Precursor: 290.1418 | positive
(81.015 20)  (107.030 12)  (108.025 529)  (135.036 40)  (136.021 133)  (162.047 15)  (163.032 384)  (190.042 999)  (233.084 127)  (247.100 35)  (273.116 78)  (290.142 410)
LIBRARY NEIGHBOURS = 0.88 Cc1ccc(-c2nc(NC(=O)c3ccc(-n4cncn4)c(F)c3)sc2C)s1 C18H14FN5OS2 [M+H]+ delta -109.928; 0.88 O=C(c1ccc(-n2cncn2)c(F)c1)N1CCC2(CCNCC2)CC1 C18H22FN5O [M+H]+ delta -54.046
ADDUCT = [M+H]+
NEUTRAL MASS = 289.1339
FORMULA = C14H16FN5O
NEUTRAL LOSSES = H3N (ammonia) to 273.116
SMILES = C1CNCC(C)N1C(=O)c1ccc(-n2cncn2)c(F)c1
INSTRUMENT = Bruker timsTOF Pro 2
COLLISION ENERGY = 20/40/60 eV combined
CCS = 198.7
